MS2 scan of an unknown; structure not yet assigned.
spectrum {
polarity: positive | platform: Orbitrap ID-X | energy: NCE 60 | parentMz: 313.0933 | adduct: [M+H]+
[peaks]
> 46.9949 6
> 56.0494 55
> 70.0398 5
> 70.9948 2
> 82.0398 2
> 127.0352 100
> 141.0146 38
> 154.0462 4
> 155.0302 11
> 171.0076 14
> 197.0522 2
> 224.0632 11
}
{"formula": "C13H14F2N4OS", "smiles": "CC(C(N)=S)C(O)(Cn1cncn1)c1cc(F)ccc1F"}
